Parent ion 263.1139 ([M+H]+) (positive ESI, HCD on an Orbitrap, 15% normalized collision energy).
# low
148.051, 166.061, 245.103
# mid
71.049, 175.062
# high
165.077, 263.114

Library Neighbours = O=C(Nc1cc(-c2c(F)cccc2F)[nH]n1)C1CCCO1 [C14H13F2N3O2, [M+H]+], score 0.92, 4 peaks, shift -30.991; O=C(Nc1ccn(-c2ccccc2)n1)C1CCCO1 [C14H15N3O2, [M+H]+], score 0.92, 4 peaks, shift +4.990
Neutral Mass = 262.1066
Candidate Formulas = C12H14N4O3 (+0.1 ppm), C10H16F2N4S (+1.0 ppm), C7H15ClN8O (+3.4 ppm), C9H15FN4O4 (-4.2 ppm); 8 CHNOPSFCl formulas within 5 ppm
Formula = C12H14N4O3
Smiles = O=C(NCc1nc(-c2ccco2)n[nH]1)C1CCCO1
